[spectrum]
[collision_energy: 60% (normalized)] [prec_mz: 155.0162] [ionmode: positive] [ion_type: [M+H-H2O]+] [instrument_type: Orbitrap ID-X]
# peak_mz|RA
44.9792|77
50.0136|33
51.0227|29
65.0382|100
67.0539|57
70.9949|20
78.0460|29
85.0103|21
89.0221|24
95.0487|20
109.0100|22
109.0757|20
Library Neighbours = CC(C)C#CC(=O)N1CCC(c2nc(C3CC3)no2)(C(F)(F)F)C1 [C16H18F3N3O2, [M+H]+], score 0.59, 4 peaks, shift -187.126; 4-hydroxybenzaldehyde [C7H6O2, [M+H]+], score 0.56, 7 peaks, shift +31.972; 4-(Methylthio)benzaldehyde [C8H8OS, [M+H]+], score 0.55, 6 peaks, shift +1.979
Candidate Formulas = C7H8O3S (+0.4 ppm), C5H2F2N4O (-1.0 ppm), C5H10F2S2 (+1.7 ppm)
Formula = C7H8O3S
Fragments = 109.0100 C6H5S+; 85.0103 C4H5S+
